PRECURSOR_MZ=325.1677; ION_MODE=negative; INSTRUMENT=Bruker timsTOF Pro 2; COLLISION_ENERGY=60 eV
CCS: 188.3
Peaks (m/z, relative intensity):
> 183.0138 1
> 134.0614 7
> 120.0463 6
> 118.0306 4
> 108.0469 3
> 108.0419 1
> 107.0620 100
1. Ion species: [M-H]-
2. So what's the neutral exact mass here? 326.1743
3. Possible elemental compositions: C18H22N4O2 (+2.1 ppm), C13H22F4N4O (+6.1 ppm), C12H27ClN4O4 (+8.9 ppm); 33 CHNOPSFCl formulas within 10 ppm
4. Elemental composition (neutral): C18H22N4O2
5. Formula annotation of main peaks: 134.0614 C8H8NO-, 120.0463 C7H6NO-, 118.0306 C7H4NO-, 108.0469 C6H6NO-, 107.0620 C6H7N2-
6. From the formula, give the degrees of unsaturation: 10
7. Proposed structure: COc1ccccc1N1CCN(C(=O)Nc2ccnc(C)c2)CC1
8. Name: 4-(2-methoxyphenyl)-N-(2-methylpyridin-4-yl)piperazine-1-carboxamide
